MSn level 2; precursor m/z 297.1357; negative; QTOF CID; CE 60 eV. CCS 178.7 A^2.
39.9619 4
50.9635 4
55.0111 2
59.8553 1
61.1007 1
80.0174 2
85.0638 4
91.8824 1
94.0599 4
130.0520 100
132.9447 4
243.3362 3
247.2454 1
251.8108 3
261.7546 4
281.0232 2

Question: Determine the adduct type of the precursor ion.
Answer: [M-H]-
Question: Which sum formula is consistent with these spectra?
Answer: C16H18N4O2
Question: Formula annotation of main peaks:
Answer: 130.0520 C8H6N2-
Question: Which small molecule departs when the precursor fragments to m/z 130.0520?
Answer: C8H11N2O2
Question: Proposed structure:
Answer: O=C(Cc1ccc2cn[nH]c2c1)N1CC(N2CCCC2=O)C1
